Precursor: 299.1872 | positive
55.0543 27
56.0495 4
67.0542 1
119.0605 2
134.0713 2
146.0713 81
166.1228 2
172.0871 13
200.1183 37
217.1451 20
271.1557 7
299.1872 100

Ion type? [M+H]+. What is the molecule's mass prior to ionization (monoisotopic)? 298.1794. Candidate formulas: C9H24ClFN8 (+0.9 ppm), C17H22N4O (+1.9 ppm), C9H26N6O3S (+4.1 ppm); 8 CHNOPSFCl formulas within 5 ppm. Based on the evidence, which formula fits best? C17H22N4O. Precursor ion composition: C17H23N4O+. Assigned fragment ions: 271.1557 C15H19N4O+, 217.1451 C12H17N4+, 200.1183 C12H14N3+, 172.0871 C10H10N3+, 146.0713 C8H8N3+, 56.0495 C3H6N+, 55.0543 C4H7+. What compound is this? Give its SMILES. O=C(NC1CCN(c2nc3ccccc3[nH]2)CC1)C1CCC1. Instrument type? Orbitrap ID-X. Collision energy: stepped or merged NCE 20/45/60.
